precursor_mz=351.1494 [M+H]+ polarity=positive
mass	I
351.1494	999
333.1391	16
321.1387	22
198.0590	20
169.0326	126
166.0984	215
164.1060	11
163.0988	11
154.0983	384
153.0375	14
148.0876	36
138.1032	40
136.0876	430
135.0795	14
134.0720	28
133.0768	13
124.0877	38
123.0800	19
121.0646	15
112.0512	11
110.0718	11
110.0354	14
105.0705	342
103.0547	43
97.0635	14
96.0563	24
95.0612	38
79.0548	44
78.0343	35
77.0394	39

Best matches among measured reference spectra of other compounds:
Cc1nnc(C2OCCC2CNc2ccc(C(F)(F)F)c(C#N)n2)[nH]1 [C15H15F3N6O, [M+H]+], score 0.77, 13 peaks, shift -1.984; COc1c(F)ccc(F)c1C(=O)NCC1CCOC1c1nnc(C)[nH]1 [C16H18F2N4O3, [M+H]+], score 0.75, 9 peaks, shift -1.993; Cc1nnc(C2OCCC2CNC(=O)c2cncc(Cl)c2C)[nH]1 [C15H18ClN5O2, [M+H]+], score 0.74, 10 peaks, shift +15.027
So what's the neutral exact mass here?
350.1413
So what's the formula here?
C16H22N4O3S
Note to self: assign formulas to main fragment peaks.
169.0326 C8H9O2S+, 166.0984 C8H12N3O+, 154.0983 C7H12N3O+, 138.1032 C7H12N3+, 136.0876 C7H10N3+, 105.0705 C8H9+, 103.0547 C8H7+, 77.0394 C6H5+
Diagnostic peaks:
77.0394 = phenyl
Canonical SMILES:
Cc1nnc(C2OCCC2CNS(=O)(=O)c2ccc(C)c(C)c2)[nH]1
Which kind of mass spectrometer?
Bruker timsTOF Pro 2
Which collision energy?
20/40/60 eV combined
CCS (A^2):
180.2
